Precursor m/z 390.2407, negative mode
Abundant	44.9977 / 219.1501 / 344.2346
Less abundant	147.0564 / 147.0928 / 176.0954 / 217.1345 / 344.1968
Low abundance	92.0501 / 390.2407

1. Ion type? [M+HCOO]-
2. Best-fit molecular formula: C20H31N3O2
3. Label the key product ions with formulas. 344.2346 C20H30N3O2-; 219.1501 C13H19N2O-; 217.1345 C13H17N2O-; 176.0954 C10H12N2O-; 147.0928 C9H11N2-; 147.0564 C8H7N2O-
4. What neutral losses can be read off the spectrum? CH2O2 (formic acid from the adduct) to 344.2346
5. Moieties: amide, urea, benzene ring
6. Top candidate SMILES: CCCN(CCC)C(=O)c1ccc(NC(=O)NC2CCCCC2)cc1
7. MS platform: Orbitrap ID-X
8. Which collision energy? stepped or merged NCE 15/20/60
